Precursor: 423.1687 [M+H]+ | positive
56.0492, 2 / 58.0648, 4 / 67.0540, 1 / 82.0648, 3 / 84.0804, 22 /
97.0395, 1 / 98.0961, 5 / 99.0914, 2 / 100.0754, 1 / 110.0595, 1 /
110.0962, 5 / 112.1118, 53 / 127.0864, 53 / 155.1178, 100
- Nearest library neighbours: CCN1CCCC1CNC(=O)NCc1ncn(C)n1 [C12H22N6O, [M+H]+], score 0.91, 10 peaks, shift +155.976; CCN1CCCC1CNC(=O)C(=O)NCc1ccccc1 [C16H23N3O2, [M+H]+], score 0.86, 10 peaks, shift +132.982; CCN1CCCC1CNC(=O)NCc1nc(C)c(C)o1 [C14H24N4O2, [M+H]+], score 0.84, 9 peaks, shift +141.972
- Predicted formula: C19H26N4O5S
- SMILES: CCN1CCCC1CNC(=O)c1nc(CCS(=O)(=O)c2ccc(OC)cc2)no1
- Name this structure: N-[(1-ETHYLPYRROLIDIN-2-YL)METHYL]-3-[2-(4-METHOXYBENZENESULFONYL)ETHYL]-1,2,4-OXADIAZOLE-5-CARBOXAMIDE
- MS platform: Orbitrap ID-X
- Collision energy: NCE 60
